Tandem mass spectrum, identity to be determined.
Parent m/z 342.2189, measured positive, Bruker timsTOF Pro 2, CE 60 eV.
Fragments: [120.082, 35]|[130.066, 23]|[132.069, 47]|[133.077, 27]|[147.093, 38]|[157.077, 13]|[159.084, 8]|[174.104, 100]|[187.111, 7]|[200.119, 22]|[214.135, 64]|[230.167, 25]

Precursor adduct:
[M+H]+
State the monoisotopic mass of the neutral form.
341.2103
Any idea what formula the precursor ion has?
C20H28N3O2+
What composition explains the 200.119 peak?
C12H14N3+
Loss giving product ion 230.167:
C6H8O2
Elemental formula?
C20H27N3O2
Structural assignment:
C1(C(=O)Nc2cc(C(C)(C)C)nn2-c2cccc(C)c2)CCOCC1
